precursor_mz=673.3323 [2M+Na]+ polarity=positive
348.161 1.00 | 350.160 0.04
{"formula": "C17H27NO3S", "fragments": "348.161 C17H27NNaO3S+", "instrument": "Bruker timsTOF Pro 2", "collision_energy": "60 eV", "ccs": "264.1"}
